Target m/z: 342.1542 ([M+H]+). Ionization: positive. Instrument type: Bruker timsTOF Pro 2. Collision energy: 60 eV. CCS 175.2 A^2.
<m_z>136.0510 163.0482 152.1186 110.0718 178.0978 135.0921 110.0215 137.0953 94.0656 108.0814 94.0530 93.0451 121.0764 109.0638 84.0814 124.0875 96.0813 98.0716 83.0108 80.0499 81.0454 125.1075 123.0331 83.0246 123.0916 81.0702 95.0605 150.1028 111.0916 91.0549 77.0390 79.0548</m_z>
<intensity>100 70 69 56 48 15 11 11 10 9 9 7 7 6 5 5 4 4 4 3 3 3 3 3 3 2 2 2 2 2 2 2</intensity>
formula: C15H18F3N5O
precursor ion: C15H19F3N5O+
fragments: 178.0978 C9H12N3O+, 163.0482 C6H6F3N2+, 152.1186 C8H14N3+, 136.0510 C6H6N3O+, 110.0718 C5H8N3+
smiles: C1CCc2nn(C)c(NC(=O)Cc3ccn(CC(F)(F)F)n3)c2C1
name: N-(2-methyl-4,5,6,7-tetrahydro-2H-indazol-3-yl)-2-[1-(2,2,2-trifluoroethyl)-1H-pyrazol-3-yl]acetamide
